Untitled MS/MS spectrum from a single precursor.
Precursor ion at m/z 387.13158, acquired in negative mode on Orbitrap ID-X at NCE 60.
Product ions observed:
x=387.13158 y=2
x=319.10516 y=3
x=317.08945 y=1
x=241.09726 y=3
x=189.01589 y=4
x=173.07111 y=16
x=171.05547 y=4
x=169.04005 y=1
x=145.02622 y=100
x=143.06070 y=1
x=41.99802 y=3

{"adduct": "[M-H]-", "formula": "C21H19F3N2O2", "smiles": "O=C(Nc1ccc2c(c1)N(C(=O)C1CC1)CCC2)c1ccc(C(F)(F)F)cc1"}
